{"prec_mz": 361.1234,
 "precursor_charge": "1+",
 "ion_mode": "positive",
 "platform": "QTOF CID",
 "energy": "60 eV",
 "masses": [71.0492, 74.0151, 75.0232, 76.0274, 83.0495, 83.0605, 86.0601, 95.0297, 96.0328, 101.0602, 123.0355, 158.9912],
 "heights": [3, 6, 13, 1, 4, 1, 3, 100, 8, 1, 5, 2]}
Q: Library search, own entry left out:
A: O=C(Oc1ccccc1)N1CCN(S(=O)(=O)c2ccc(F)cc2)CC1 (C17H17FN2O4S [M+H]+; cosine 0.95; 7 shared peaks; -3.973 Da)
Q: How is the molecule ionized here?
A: [M+H]+
Q: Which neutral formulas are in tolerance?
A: C15H21FN2O5S (+1.7 ppm), C12H26Cl2N4O2S (+2.1 ppm), C16H14F2N6O2 (+4.1 ppm), C16H12N10O (-9.5 ppm), C18H23ClF2OS (+9.7 ppm); 108 CHNOPSFCl formulas within 10 ppm
Q: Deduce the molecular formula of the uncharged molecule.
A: C15H21FN2O5S
Q: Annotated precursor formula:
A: C15H22FN2O5S+
Q: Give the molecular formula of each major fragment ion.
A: 95.0297 C6H4F+; 83.0495 C5H7O+; 75.0232 C6H3+; 74.0151 C6H2+
Q: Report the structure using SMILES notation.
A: O=C(CCCNS(=O)(=O)c1ccc(F)cc1)NC1(CO)CCOC1
Q: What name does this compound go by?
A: 4-(4-fluorobenzenesulfonamido)-N-[3-(hydroxymethyl)oxolan-3-yl]butanamide
